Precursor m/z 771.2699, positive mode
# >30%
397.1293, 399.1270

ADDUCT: [2M+Na]+
NEUTRAL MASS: 374.1397
FORMULA: C20H23ClN2O3
INSTRUMENT: Bruker timsTOF Pro 2
COLLISION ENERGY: 20 eV
CCS: 276.7
